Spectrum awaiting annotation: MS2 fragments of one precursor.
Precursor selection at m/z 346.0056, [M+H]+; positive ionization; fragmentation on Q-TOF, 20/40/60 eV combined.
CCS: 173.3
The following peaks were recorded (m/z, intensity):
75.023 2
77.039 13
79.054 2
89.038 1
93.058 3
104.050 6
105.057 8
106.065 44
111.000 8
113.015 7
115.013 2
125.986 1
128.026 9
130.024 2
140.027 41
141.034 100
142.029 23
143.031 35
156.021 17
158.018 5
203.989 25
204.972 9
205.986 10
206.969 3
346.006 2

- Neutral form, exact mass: 344.9993
- Annotated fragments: 203.989 C7H7ClNO2S+; 140.027 C7H7ClN+; 128.026 C6H7ClN+; 106.065 C7H8N+; 77.039 C6H5+
- Lost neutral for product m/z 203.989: C7H7ClO
- What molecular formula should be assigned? C14H13Cl2NO3S
- From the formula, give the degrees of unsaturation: 8
- Give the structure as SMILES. COc1ccc(Cl)cc1S(=O)(=O)Nc1cccc(Cl)c1C
